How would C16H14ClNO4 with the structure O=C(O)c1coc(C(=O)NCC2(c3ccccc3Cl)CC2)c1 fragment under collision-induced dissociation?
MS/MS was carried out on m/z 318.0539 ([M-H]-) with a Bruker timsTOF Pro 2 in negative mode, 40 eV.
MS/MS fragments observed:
95.0374/18
110.0253/100
123.0319/44
151.0319/18
167.0861/18
182.0600/16
195.0702/6
206.0377/15
208.0764/32
210.0927/62
220.0186/6
